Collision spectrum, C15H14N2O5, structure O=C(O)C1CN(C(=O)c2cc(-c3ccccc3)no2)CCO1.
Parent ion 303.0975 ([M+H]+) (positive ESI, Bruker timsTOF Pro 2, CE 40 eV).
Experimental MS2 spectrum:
{"x": [77.0391, 86.0610, 89.0409, 116.0498, 144.0452, 172.0402], "I": [195, 49, 21, 216, 1000, 23], "annotation": ["C6H5+", "C4H8NO+", "", "C8H6N+", "C9H6NO+", "C10H6NO2+"]}
